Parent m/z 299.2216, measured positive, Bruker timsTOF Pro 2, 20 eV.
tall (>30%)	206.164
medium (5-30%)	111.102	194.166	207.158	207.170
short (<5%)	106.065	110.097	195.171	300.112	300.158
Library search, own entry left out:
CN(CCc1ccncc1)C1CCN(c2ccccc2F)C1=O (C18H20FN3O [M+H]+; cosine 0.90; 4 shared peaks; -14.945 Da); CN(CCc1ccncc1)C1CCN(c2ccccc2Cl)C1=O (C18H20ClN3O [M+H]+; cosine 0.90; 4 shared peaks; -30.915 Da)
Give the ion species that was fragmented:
[M+H]+
What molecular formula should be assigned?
C18H26N4
Resolved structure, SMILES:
c1(C)cc(C)nn1CC1CCCCN1CCc1ccncc1
